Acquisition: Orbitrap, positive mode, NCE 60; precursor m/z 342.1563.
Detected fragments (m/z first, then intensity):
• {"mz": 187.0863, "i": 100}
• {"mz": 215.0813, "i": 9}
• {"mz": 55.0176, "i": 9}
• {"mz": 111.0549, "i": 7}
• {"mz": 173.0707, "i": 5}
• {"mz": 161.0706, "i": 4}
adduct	[M+H]+
formula	C17H19N5O3
smiles	O=C(CCCc1nc(=O)c2ccccc2[nH]1)NCCc1nc(C)no1
